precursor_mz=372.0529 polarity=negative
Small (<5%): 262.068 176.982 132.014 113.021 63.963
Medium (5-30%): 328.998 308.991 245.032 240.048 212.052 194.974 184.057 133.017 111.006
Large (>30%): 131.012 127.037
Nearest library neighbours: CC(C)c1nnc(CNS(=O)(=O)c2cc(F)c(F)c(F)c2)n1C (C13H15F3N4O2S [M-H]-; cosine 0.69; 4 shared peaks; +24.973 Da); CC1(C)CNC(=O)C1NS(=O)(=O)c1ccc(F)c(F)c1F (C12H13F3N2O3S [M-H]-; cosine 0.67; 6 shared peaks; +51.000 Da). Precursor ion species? [M-H]-. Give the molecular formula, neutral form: C16H14F3NO4S. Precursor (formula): C16H13F3NO4S-. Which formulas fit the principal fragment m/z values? 328.998 C13H6F3NO4S-; 194.974 C6H2F3O2S-; 131.012 C6H2F3-. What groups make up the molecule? sulfonamide, benzene ring, aryl fluoride. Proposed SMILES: N(C(C)c1ccc2c(c1)OCCO2)S(=O)(=O)c1ccc(F)c(F)c1F. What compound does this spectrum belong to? N-[1-(2,3-dihydro-1,4-benzodioxin-6-yl)ethyl]-2,3,4-trifluorobenzene-1-sulfonamide. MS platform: Bruker timsTOF Pro 2. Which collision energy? 40 eV. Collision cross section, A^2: 174.7.
